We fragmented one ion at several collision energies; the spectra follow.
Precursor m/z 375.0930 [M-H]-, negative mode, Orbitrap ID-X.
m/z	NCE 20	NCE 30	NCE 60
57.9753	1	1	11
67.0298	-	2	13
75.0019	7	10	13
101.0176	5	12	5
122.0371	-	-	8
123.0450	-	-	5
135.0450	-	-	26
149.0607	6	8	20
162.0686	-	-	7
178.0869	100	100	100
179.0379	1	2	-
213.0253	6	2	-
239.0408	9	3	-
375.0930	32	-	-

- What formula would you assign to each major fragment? 178.0869 C10H12NO2-; 149.0607 C9H9O2-; 135.0450 C8H7O2-; 101.0176 C3H5N2S-; 75.0019 CH3N2S-; 57.9753 CNS-
- State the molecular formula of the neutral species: C19H21ClN2O2S
- Is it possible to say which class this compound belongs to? Organoheterocyclic compounds > Benzazepines
- Structural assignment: Oc1cc2c(cc1O)CN(C(=S)NCCc1ccc(Cl)cc1)CCC2
- Annotated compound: TO0A0464
